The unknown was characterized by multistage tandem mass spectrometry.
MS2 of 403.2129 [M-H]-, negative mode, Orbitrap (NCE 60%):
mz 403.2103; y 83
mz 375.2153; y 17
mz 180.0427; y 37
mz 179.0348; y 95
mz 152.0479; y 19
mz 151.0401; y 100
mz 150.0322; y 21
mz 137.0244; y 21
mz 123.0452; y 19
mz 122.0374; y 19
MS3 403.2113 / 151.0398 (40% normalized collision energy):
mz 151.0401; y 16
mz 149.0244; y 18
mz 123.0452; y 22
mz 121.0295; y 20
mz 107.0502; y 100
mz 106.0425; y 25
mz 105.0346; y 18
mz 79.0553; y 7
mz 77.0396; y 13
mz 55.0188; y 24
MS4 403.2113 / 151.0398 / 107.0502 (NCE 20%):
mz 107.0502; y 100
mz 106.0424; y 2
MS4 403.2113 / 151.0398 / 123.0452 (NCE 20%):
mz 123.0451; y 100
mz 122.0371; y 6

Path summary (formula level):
C23H31O6-, minus C15H24O3 gives C8H7O3-, minus CO2 gives C7H7O-
C23H31O6-, minus C15H24O3 gives C8H7O3-, minus CO gives C7H7O2-
Which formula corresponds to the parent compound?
C23H32O6
Which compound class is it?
Organoheterocyclic compounds > Benzofurans
Name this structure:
Mer NF5003B
Annotation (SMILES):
CC1CCC2C(C)(C)C(O)C(O)CC2(C)C12Cc1c(O)cc(CO)c(C=O)c1O2
